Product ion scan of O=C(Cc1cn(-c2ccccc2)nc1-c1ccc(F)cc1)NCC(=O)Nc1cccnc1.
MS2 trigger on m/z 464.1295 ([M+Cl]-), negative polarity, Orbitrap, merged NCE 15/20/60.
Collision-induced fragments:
mz 93.0453 h 26
mz 150.0667 h 100
mz 334.0996 h 4
mz 428.1531 h 46
mz 464.1299 h 5
